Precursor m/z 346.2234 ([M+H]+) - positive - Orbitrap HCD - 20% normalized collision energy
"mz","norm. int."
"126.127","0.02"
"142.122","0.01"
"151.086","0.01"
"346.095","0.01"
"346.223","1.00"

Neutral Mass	345.2165
Formula	C18H27N5O2
Smiles	Cc1cc(N2CC3OC(=O)N(C4CCN(C(C)C)CC4)C3C2)ncn1
